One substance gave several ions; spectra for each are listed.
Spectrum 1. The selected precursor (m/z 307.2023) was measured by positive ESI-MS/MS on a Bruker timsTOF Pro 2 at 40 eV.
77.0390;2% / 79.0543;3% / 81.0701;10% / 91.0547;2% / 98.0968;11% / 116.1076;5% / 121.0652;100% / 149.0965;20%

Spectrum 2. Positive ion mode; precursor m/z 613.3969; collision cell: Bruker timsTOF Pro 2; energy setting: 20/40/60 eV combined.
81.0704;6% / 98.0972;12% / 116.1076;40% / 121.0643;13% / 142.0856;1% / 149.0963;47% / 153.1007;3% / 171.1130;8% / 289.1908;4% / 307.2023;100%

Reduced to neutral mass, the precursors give 306.1950 from 307.2023 as [M+H]+; 306.1948 from 613.3969 as [2M+H]+.
{"formula": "C17H26N2O3", "fragments": "from the [2M+H]+ precursor, 307.2023 C17H27N2O3+; 149.0963 C10H13O+; 121.0643 C8H9O+; 116.1076 C6H14NO+; 98.0972 C6H12N+", "smiles": "CCOc1ccc(CNC(=O)NCC2CCCC2O)cc1C"}
